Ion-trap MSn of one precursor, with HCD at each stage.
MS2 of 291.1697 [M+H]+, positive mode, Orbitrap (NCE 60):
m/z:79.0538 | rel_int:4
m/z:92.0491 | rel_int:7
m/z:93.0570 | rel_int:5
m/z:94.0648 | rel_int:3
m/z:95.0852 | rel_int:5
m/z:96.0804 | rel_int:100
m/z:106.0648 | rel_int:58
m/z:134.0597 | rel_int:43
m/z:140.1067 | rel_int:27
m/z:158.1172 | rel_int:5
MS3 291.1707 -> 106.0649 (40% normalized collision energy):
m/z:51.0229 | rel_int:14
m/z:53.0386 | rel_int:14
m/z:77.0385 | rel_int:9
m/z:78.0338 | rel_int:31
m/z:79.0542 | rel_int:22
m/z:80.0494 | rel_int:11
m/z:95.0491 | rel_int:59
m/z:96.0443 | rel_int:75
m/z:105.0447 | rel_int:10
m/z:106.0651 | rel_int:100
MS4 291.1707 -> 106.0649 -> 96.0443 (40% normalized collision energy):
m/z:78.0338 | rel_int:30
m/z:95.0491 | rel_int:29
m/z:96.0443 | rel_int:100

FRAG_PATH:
C16H23N2O3+ -(C9H15NO3)-> C7H8N+
What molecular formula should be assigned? C16H22N2O3. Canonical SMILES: O=C(O)CCC1CCCN(C(=O)CCc2cccnc2)C1.
